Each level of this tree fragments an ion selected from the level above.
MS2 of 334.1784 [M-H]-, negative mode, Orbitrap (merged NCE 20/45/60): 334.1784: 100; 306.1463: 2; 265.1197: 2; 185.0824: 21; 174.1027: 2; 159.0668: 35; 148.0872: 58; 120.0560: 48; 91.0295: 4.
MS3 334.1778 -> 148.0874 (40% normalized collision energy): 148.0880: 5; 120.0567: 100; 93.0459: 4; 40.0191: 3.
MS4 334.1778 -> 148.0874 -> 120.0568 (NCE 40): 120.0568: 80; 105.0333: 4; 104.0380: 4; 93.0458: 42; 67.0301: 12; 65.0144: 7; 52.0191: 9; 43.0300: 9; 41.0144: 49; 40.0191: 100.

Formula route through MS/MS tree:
C18H20N7- -(C10H10N4)-> C8H10N3- -(C2H4)-> C6H6N3-
{"formula": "C18H21N7", "smiles": "c1nc(C2CCC2)cc(N2CCN(c3ncnc4cc[nH]c34)CC2)n1"}
